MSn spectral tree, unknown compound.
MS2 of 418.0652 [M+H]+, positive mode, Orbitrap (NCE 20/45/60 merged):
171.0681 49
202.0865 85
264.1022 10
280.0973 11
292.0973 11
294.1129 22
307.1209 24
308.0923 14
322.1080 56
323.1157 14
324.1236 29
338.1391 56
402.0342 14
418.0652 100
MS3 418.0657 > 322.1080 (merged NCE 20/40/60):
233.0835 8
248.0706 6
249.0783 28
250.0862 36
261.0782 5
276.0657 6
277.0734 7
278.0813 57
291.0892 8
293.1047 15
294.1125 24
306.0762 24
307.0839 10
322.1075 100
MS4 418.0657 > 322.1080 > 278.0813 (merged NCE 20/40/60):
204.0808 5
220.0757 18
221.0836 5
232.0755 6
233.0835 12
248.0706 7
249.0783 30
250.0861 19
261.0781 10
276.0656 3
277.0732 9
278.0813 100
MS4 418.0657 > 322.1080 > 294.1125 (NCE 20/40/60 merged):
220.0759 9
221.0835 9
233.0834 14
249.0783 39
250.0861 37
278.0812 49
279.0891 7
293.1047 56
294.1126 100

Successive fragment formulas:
C20H21BrNO4+ -(CH5Br)-> C19H16NO4+ -(C2H4O)-> C17H12NO3+
C20H21BrNO4+ -(CH5Br)-> C19H16NO4+ -(CO)-> C18H16NO3+
Formula: C20H20BrNO4
Smiles: COc1cc(Br)c(Cc2nccc3cc(OC)c(OC)cc23)cc1OC
